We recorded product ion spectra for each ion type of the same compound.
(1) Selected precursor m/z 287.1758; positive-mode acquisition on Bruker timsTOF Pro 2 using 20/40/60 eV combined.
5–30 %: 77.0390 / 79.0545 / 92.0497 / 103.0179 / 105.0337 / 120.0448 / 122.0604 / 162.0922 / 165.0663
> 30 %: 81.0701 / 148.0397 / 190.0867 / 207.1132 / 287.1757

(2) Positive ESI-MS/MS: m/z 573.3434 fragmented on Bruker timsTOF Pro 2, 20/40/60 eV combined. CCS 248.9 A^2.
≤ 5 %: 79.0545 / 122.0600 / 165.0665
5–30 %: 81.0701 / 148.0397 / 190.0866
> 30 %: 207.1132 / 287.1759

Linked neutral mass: 286.1685 from 287.1758 as [M+H]+; 286.1681 from 573.3434 as [2M+H]+
- What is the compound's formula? C17H22N2O2
- Annotate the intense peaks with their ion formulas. from the [M+H]+ precursor, 207.1132 C11H15N2O2+; 190.0867 C11H12NO2+; 148.0397 C8H6NO2+; 81.0701 C6H9+; 79.0545 C6H7+
- Give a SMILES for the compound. CCCNC(=O)c1cccc(C(=O)NC2CC=CCC2)c1
